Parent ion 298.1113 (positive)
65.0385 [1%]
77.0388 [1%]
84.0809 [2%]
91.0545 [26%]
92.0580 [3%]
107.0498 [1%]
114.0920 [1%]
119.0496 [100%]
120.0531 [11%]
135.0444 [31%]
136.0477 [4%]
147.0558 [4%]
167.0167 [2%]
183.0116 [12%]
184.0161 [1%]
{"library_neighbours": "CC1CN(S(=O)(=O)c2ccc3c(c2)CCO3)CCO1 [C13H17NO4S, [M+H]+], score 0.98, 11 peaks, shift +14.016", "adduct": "[M+H]+", "neutral_mass": "297.1035", "formula": "C14H19NO4S", "fragments": "183.0116 C8H7O3S+, 119.0496 C8H7O+, 91.0545 C7H7+", "groups": "sulfonamide; benzene ring; morpholine", "smiles": "C1CN(S(=O)(=O)c2ccc3c(c2)CCO3)CC(CC)O1", "name": "4-(2,3-dihydro-1-benzofuran-5-sulfonyl)-2-ethylmorpholine", "instrument": "Bruker timsTOF Pro 2", "collision_energy": "40 eV", "ccs": "164.7"}
